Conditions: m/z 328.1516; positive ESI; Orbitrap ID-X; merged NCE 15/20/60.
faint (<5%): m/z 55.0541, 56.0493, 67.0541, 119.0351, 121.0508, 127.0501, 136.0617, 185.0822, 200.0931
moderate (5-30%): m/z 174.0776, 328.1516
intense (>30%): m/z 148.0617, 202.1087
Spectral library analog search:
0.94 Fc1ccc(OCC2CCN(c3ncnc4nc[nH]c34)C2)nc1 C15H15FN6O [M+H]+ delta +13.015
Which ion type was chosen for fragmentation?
[M+H]+
Top-ranked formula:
C15H17N7O2
Output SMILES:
C1CC(Oc2ncc(OC)cn2)CCN1c1ncnc2nc[nH]c12
